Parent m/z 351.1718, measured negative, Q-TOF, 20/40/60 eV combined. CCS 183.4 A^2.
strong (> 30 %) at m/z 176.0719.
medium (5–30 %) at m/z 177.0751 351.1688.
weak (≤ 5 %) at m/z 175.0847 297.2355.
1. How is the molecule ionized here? [M-H]-
2. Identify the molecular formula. C21H24N2O3
3. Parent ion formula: C21H23N2O3-
4. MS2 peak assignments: 176.0719 C10H10NO2-; 175.0847 C10H11N2O-
5. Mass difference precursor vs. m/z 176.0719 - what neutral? C11H13NO
6. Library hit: N-[1-(2-methylphenyl)ethyl]-2-[3-(2-oxopyrrolidin-1-yl)phenoxy]acetamide
7. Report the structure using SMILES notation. Cc1ccccc1C(C)NC(=O)COc1cccc(N2CCCC2=O)c1
